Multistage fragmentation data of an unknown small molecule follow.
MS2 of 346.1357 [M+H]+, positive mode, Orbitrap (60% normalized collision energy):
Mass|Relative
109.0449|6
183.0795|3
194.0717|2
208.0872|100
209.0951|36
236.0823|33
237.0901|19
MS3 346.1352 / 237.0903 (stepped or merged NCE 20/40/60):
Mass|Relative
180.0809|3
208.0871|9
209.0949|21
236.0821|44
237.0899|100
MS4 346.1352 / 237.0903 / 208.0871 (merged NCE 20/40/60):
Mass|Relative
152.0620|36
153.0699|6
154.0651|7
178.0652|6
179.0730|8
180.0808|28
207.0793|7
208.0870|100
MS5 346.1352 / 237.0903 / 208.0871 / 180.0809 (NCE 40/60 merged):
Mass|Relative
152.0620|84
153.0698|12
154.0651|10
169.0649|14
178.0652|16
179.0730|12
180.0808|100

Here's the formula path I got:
C21H17FN3O+, minus C7H6F gives C14H11N3O+, minus CHO gives C13H10N3+, minus N2 gives C13H10N+
formula: C21H16FN3O
smiles: c1cc(-c2cn[nH]c2-c2cccc(OCc3ccc(F)cc3)c2)ccn1
name: LolCDE-IN-1
